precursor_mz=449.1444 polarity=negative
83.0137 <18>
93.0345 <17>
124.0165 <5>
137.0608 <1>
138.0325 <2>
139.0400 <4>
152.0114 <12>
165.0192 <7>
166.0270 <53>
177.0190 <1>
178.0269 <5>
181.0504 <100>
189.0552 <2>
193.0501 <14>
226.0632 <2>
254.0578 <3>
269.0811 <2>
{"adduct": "[M-H]-", "candidate_formulas": "C13H25F3N6O6S (+1.9 ppm), C22H26O10 (-2.0 ppm), C17H23FN10S2 (-3.5 ppm); 139 CHNOPSFCl formulas within 5 ppm", "formula": "C22H26O10", "fragments": "181.0504 C9H9O4-, 166.0270 C8H6O4-, 83.0137 C4H3O2-", "rdbe": "10", "class": "Phenylpropanoids and polyketides > Flavonoids > Flavonoid glycosides", "np_class": "Shikimates and Phenylpropanoids > Flavonoids", "name": "4-Methoxyphlorizin", "smiles": "COc1ccc(CCC(=O)c2c(O)cc(O)cc2OC2OC(CO)C(O)C(O)C2O)cc1", "instrument": "Orbitrap ID-X", "collision_energy": "60% (normalized)"}
